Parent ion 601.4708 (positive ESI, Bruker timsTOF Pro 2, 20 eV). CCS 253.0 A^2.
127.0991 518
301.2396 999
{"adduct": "[2M+H]+", "formula": "C18H28N4", "smiles": "Cc1nnc(CNC(C)(C)c2ccc(C(C)(C)C)cc2)n1C"}
